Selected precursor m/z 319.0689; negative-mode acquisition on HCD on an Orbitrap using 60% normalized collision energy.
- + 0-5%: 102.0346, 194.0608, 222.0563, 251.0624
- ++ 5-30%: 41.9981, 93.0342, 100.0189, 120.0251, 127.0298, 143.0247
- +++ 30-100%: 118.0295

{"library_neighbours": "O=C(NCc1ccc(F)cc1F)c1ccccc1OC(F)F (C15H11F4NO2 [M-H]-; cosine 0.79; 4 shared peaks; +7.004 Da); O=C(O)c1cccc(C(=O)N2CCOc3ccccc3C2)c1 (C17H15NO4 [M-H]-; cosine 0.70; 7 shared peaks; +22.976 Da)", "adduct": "[M-H]-", "formula": "C16H11F3N2O2", "fragments": "251.0624 C15H8FN2O-, 127.0298 C8H3N2-, 120.0251 C7H3FN-, 118.0295 C7H4NO-, 102.0346 C7H4N-, 100.0189 C7H2N-, 93.0342 C6H5O-, 41.9981 CNO-", "smiles": "N#Cc1ccc(CNC(=O)c2ccccc2OC(F)F)c(F)c1"}
